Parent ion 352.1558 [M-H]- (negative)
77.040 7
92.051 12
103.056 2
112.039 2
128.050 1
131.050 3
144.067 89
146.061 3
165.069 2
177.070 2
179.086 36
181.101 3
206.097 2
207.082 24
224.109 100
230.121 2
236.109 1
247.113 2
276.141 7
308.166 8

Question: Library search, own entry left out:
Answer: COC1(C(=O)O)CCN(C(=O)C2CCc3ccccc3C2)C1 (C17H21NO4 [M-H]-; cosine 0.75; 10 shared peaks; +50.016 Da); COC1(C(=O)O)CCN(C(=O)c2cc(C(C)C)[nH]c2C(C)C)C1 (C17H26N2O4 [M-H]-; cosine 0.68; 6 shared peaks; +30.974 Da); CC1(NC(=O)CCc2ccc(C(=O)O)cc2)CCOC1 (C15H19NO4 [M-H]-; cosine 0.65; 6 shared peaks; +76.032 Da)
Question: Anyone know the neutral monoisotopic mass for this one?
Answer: 353.1627
Question: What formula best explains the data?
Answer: C21H23NO4
Question: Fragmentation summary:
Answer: 308.166 C20H22NO2-; 276.141 C19H18NO-; 224.109 C15H14NO-; 207.082 C15H11O-; 179.086 C14H11-; 144.067 C6H10NO3-; 92.051 C6H6N-; 77.040 C6H5-
Question: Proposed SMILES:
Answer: O(C)C1(C(=O)O)CCN(C(=O)CC(c2ccccc2)c2ccccc2)C1
Question: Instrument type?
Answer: Bruker timsTOF Pro 2
Question: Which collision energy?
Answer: 40 eV
Question: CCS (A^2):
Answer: 190.0
